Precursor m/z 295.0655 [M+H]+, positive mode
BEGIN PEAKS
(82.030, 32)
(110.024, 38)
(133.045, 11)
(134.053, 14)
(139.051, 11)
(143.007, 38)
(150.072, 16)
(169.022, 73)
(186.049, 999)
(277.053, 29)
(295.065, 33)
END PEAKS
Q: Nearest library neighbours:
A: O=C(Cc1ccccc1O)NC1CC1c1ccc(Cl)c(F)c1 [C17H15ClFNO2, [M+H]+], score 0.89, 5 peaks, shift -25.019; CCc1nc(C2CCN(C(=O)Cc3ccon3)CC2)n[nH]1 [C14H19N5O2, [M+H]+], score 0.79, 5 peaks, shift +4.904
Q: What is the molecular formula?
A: C14H12ClFN2O2
Q: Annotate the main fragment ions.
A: 186.049 C9H10ClFN+, 169.022 C9H7ClF+, 143.007 C7H5ClF+
Q: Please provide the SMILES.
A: O=C(Cc1ccon1)NC1CC1c1c(F)cccc1Cl
Q: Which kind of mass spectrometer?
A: Bruker timsTOF Pro 2
Q: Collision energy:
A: 20 eV
